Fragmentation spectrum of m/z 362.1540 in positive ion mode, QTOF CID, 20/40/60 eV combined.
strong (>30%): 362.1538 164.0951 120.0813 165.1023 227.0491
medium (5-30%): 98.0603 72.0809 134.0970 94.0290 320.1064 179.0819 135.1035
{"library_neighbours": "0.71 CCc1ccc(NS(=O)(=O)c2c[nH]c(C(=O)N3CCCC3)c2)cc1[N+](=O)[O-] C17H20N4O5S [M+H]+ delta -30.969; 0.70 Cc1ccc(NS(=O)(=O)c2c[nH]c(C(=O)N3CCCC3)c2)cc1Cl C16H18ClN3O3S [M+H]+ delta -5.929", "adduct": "[M+H]+", "neutral_mass": "361.1460", "formula": "C18H23N3O3S", "precursor_ion": "C18H24N3O3S+", "fragments": "165.1023 C9H13N2O+; 164.0951 C9H12N2O+; 120.0813 C8H10N+", "name": "N-[4-(propan-2-yl)phenyl]-5-(pyrrolidine-1-carbonyl)-1H-pyrrole-3-sulfonamide", "smiles": "CC(C)c1ccc(NS(=O)(=O)c2c[nH]c(C(=O)N3CCCC3)c2)cc1"}
